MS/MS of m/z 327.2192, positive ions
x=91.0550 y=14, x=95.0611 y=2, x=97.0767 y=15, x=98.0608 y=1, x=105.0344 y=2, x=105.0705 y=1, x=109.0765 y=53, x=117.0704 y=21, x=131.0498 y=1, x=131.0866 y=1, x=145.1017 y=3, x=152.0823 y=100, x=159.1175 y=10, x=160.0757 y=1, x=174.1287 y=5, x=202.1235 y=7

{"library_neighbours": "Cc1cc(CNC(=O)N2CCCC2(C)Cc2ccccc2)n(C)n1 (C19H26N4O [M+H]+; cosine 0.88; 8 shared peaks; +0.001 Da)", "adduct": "[M+H]+", "formula": "C19H26N4O", "precursor_ion": "C19H27N4O+", "smiles": "C1C(c2ccccc2)N(C(=O)NCc2cc(C)nn2C)CC1(C)C", "instrument": "Bruker timsTOF Pro 2", "collision_energy": "40 eV"}
